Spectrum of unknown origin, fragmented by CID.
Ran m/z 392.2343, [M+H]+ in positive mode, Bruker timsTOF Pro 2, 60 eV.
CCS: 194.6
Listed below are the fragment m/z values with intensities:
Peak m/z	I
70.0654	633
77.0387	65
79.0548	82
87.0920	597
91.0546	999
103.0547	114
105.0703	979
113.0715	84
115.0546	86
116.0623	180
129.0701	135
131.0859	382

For [M+H]+ the neutral molecule weighs 392.2343 - 1.0073 = 391.2270.
44 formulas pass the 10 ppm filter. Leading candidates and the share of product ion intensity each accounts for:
C21H30FN3O3 -0.2 ppm, 100%
C24H29N3O2 +2.7 ppm, 100%
C21H33N3O2S -5.9 ppm, 100%
C17H26FN9O +6.6 ppm, 100%
Both C24H29N3O2 and C21H30FN3O3 account for the product ions equally. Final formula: C24H29N3O2 (+2.7 ppm, RDBE 12).
What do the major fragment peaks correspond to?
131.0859 C10H11+, loss of C14H19N3O2
105.0703 C8H9+, loss of C16H21N3O2
91.0546 C7H7+, loss of C17H23N3O2; benzyl/tropylium
87.0920 C4H11N2+, loss of C20H19NO2
70.0654 C4H8N+, loss of C20H22N2O2; pyrrolinium (proline/pyrrolidine immonium)
For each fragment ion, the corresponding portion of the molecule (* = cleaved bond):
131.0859 *C1CCC1c1ccccc1
105.0703 *CCc1ccccc1
91.0546 *Cc1ccccc1
87.0920 *NC1CCN(*)C1
Output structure O=C(NC1CCN(C(=O)CCc2ccccc2)C1)NC1CCC1c1ccccc1, formula C24H29N3O2.
